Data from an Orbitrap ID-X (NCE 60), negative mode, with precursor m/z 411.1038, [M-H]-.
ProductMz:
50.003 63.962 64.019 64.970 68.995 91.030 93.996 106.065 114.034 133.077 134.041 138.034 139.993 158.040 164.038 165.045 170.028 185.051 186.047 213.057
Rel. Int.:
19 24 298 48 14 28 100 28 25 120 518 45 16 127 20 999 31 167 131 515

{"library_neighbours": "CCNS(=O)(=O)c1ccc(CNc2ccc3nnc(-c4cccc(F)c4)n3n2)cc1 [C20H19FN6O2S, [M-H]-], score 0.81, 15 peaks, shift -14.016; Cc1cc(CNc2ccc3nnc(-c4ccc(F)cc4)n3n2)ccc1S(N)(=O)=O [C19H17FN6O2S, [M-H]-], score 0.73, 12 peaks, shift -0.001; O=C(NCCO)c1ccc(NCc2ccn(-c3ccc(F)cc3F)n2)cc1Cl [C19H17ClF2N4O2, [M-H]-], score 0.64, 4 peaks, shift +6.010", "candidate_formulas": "C22H16N6OS (+1.1 ppm), C19H17FN6O2S (-1.7 ppm), C21H18ClFN4O2 (+2.0 ppm), C20H23Cl2FN2O2 (-2.4 ppm); 115 CHNOPSFCl formulas within 5 ppm", "formula": "C19H17FN6O2S", "precursor_ion": "C19H16FN6O2S-", "groups": "sulfonamide, benzene ring, aryl fluoride", "smiles": "CNS(=O)(=O)c1ccc(CNc2ccc3nnc(-c4ccccc4F)n3n2)cc1"}
